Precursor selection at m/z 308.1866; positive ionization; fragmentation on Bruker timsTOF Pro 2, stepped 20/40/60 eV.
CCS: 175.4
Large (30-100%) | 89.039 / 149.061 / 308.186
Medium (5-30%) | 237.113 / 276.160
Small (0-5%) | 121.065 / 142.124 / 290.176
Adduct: [M+H]+
From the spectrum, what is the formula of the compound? C17H25NO4
Groups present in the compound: amide; methoxy; benzene ring; morpholine
Proposed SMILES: C(OC)C1CN(C(=O)c2ccc(COC)cc2)CC(C)(C)O1
Putative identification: 6-(methoxymethyl)-4-[4-(methoxymethyl)benzoyl]-2,2-dimethylmorpholine
